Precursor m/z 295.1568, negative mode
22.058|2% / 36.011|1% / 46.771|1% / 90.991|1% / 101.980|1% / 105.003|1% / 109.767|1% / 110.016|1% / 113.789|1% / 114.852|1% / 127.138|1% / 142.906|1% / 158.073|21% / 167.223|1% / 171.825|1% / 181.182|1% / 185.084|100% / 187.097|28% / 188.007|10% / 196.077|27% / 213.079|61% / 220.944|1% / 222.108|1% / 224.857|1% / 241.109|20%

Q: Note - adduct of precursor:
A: [M-H]-
Q: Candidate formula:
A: C17H20N4O
Q: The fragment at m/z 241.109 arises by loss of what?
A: C4H6
Q: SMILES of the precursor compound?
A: Cc1nc(-c2cccc(CNC(=O)C3CC3C3CC3)c2)n[nH]1
Q: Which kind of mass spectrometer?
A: Bruker timsTOF Pro 2
Q: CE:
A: 40 eV
Q: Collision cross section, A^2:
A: 186.9
